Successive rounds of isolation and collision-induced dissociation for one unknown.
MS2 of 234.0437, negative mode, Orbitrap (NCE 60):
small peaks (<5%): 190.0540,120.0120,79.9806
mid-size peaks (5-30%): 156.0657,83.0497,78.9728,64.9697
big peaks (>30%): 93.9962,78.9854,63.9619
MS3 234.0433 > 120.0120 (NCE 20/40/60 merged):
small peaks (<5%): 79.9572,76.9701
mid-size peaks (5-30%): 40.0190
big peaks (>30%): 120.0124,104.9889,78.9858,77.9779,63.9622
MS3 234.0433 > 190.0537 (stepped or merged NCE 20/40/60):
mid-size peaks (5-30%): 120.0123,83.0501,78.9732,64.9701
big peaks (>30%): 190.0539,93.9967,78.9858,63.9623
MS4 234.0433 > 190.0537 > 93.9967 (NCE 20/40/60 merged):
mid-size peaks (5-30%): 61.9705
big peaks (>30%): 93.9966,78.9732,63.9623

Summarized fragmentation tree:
C8H12NO5S- -(C5H6O3)-> C3H6NO2S-
C8H12NO5S- -(CO2)-> C7H12NO3S- -(C6H8O)-> CH4NO2S-
1. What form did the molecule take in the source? [M-H]-
2. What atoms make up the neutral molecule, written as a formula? C8H13NO5S
3. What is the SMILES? CS(=O)(=O)N1CC2COCC2(C(=O)O)C1
